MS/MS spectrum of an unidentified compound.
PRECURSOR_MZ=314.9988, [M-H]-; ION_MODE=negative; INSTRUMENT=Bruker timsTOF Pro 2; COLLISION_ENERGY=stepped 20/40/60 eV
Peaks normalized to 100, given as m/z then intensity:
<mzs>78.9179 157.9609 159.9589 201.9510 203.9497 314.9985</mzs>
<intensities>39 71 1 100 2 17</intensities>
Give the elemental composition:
C11H13BrN2O4
Deduced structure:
Cn1cc(Br)cc1C(=O)N1CCOCC1C(=O)O
